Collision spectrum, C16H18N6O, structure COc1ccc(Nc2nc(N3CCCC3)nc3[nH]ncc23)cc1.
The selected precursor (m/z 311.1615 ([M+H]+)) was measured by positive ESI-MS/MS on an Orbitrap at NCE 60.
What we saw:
70.065 ... 8 = C4H8N+
97.076 ... 10
134.060 ... 8
160.062 ... 13 = C7H6N5+
188.093 ... 10 = C9H10N5+
189.101 ... 29 = C9H11N5+
200.069 ... 11
215.093 ... 36
240.088 ... 90 = C12H10N5O+
268.107 ... 7 = C13H12N6O+
268.143 ... 47
269.115 ... 36 = C13H13N6O+
295.130 ... 8 = C15H15N6O+
296.138 ... 100 = C15H16N6O+
309.146 ... 25
311.162 ... 86 = C16H19N6O+
